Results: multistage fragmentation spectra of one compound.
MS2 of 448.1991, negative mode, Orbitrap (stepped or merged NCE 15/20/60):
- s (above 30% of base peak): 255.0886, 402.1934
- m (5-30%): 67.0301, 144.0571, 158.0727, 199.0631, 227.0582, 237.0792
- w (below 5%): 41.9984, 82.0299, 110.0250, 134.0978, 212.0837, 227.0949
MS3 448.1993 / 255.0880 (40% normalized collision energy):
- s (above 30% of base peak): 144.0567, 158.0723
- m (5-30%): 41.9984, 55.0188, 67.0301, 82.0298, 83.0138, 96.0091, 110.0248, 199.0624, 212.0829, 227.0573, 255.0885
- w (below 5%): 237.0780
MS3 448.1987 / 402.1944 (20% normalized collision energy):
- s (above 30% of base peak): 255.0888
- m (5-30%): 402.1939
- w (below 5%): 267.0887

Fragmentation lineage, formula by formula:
C24H26N5O4-, minus C11H15NO2 gives C13H11N4O2-
C24H26N5O4-, minus CH2O2 gives C23H24N5O2-
ADDUCT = [M+HCOO]-
FORMULA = C23H25N5O2
SMILES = Cc1cc(C)c(N2CC(C(=O)NCc3ccnc(-n4ccnc4)c3)CC2=O)c(C)c1
